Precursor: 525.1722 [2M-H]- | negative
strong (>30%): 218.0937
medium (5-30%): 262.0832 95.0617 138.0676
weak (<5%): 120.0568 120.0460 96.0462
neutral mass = 263.0906
formula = C12H13N3O4
fragments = 262.0832 C12H12N3O4-, 218.0937 C11H12N3O2-, 138.0676 C6H8N3O-, 120.0568 C6H6N3-, 95.0617 C5H7N2-
smiles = CCc1cc(C(=O)NCc2ccc(C(=O)O)o2)n[nH]1
instrument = Bruker timsTOF Pro 2
collision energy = 40 eV
ccs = 224.2
